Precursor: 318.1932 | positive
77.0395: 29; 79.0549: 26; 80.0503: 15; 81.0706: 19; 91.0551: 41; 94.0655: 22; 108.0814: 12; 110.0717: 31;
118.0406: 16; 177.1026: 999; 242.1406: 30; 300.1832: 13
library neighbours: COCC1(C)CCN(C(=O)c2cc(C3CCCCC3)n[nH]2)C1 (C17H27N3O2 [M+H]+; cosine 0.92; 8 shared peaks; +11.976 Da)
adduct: [M+H]+
candidate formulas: C11H26F3N5S (-0.6 ppm), C16H23N5O2 (+2.4 ppm), C11H24ClN9 (+5.1 ppm), C13H27N5O2S (-8.3 ppm); 15 CHNOPSFCl formulas within 10 ppm
formula: C16H23N5O2
smiles: COCCn1ccc(NC(=O)c2cc(C3CCCCC3)n[nH]2)n1
instrument: Bruker timsTOF Pro 2
collision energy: 60 eV
ccs: 181.7
